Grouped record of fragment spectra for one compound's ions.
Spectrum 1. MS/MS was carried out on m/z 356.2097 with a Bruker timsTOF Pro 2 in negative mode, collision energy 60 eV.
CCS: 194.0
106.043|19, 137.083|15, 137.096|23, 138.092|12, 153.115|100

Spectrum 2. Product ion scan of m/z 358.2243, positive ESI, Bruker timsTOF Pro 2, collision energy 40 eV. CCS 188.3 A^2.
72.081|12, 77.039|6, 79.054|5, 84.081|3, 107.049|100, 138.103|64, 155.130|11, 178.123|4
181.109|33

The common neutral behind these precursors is 357.2170 from 356.2097 as [M-H]-, 357.2170 from 358.2243 as [M+H]+.
1. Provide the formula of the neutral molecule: C19H27N5O2
2. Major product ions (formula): from the [M+H]+ precursor, 181.109 C8H13N4O+; 155.130 C7H15N4+; 138.103 C7H12N3+; 107.049 C7H7O+; 72.081 C4H10N+
3. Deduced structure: c12ccccc1CN(C(=O)NCc1n[nH]c(C(C)(C)C)n1)CC(C)(C)O2
4. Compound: N-[(5-tert-butyl-1H-1,2,4-triazol-3-yl)methyl]-2,2-dimethyl-2,3,4,5-tetrahydro-1,4-benzoxazepine-4-carboxamide
